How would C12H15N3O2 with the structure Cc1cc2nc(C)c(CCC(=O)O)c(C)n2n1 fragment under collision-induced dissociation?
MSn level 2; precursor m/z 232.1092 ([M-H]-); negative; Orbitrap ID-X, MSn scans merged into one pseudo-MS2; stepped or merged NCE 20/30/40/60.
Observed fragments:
#1 96.056,4
#2 160.088,25 (C9H10N3-)
#3 172.088,8 (C10H10N3-)
#4 173.095,3 (C10H11N3-)
#5 188.119,100 (C11H14N3-)
#6 214.098,22 (C12H12N3O-)
#7 232.108,15 (C12H14N3O2-)
